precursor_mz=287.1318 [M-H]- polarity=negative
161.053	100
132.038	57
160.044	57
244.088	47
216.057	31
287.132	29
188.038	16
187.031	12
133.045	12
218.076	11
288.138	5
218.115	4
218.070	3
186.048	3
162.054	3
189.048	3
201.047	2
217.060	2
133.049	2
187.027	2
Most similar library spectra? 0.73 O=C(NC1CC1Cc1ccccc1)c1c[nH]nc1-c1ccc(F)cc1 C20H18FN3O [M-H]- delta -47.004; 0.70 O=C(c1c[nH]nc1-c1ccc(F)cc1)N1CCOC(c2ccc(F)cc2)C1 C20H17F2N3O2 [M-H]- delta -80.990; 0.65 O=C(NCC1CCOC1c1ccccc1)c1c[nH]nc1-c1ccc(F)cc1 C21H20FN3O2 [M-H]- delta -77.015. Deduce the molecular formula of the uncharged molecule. C15H17FN4O. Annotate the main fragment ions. 244.088 C13H11FN3O-; 161.053 C9H6FN2-; 160.044 C9H5FN2-. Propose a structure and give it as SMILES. CN(C(=O)c1c[nH]nc1-c1ccc(F)cc1)C1CCNC1. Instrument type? Bruker timsTOF Pro 2. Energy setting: 40 eV. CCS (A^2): 167.8.
